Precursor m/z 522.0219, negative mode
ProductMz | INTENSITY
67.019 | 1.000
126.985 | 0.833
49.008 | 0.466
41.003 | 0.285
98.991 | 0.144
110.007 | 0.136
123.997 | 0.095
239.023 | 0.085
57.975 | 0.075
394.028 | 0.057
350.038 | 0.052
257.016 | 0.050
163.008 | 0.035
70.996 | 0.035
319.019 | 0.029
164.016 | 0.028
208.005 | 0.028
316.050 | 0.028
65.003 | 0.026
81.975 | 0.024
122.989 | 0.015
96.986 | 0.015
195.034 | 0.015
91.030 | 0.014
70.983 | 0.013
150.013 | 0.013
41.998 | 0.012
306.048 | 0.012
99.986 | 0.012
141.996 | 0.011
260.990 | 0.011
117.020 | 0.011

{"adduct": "[M-H]-", "formula": "C19H17N5O7S3", "class": "Lactams / Beta lactams", "smiles": "CON=C(C(=O)NC1C(=O)N2C(C(=O)O)=C(CSC(=O)c3ccco3)CSC12)c1csc(N)n1", "name": "Ceftiofur", "instrument": "Orbitrap ID-X, MSn scans merged into one pseudo-MS2", "collision_energy": "merged NCE 15/20/40/60"}
